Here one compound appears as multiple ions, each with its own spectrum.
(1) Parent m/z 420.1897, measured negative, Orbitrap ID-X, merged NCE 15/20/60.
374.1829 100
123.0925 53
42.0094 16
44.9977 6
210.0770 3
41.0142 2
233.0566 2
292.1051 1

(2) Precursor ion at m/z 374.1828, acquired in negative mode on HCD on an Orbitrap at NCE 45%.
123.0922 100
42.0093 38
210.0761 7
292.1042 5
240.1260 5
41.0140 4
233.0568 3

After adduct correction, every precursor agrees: 375.1915 from 420.1897 as [M+HCOO]-; 375.1901 from 374.1828 as [M-H]-.
1. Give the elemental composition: C18H25N5O4
2. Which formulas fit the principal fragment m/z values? from the [M+HCOO]- precursor, 374.1829 C18H24N5O4-
3. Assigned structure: COc1cc(C(=O)NCc2nnnn2C2CCCCC2)cc(OC)c1OC
